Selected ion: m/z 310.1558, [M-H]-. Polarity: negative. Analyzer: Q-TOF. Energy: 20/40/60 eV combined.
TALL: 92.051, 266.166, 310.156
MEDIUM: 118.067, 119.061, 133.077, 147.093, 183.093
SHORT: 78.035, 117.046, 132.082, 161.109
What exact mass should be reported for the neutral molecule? 311.1634. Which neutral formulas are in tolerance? C18H21N3O2 (-1.0 ppm), C12H27Cl2N5 (-4.1 ppm), C12H26ClN3O4 (+6.1 ppm), C10H26ClN7S (-9.1 ppm); 25 CHNOPSFCl formulas within 10 ppm. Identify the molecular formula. C18H21N3O2. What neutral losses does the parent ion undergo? CO2 (carbon dioxide) to 266.166. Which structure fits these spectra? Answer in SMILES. CC1CN(Cc2ncccc2C(=O)O)CCN1c1ccccc1.
